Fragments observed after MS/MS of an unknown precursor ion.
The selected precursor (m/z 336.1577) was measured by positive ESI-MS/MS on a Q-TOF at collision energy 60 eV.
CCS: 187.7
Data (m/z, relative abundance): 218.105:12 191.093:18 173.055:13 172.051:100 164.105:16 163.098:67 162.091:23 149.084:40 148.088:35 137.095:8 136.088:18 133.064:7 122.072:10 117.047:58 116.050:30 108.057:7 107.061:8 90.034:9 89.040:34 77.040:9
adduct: [M+H]+
fragments: 172.051 C9H6N3O+, 163.098 C8H11N4+, 117.047 C7H5N2+
diagnostic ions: 77.040 = phenyl
formula: C17H17N7O
smiles: CNc1cc2c(nn1)CCN(C(=O)c1cnn(-c3ccccc3)n1)C2
